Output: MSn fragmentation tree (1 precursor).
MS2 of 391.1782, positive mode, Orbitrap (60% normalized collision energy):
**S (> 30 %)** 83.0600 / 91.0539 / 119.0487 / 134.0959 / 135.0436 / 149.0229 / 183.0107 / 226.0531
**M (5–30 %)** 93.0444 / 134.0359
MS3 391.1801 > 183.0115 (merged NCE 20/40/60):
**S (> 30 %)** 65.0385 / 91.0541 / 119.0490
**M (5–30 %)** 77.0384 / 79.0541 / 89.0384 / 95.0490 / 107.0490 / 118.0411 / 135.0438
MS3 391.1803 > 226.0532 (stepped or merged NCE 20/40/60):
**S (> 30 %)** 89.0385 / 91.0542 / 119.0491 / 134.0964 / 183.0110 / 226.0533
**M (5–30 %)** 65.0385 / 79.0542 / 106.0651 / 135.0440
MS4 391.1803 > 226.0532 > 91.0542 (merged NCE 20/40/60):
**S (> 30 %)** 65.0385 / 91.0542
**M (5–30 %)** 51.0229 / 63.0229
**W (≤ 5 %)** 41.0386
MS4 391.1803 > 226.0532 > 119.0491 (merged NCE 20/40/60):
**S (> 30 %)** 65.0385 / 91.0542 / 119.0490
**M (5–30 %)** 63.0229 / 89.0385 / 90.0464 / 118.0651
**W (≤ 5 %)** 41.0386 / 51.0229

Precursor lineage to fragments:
C19H27N4O3S+ -(C11H20N4)-> C8H7O3S+
C19H27N4O3S+ -(C9H15N3)-> C10H12NO3S+ -(C3H5NO3S)-> C7H7+
C19H27N4O3S+ -(C9H15N3)-> C10H12NO3S+ -(C2H5NO2S)-> C8H7O+
Which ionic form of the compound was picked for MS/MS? [M+H]+
What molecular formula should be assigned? C19H26N4O3S
Canonical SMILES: CCNS(=O)(=O)c1ccc(C)c(C(=O)N2CCCCC2c2ccnn2C)c1
